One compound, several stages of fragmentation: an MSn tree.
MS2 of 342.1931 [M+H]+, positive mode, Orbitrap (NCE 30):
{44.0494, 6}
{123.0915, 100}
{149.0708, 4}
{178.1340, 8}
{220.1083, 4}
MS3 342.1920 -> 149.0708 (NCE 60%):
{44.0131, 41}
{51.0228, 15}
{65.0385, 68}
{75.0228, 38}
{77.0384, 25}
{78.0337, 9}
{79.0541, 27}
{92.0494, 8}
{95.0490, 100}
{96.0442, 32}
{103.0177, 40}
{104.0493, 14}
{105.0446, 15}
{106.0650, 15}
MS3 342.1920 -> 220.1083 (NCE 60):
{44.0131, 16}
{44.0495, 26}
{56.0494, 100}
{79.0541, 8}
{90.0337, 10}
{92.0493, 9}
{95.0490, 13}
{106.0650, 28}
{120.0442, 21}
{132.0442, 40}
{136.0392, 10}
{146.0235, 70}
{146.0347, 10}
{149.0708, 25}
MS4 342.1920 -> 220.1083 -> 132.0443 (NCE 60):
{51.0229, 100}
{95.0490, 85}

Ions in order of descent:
C18H24N5O2+ -(C10H15N3O)-> C8H9N2O+
C18H24N5O2+ -(C7H10N2)-> C11H14N3O2+ -(C3H8N2O)-> C8H6NO+
Formula: C18H23N5O2
Smiles: CCn1cnc2c1CCN(C(C)C(=O)Nc1ccc(C(N)=O)cc1)C2
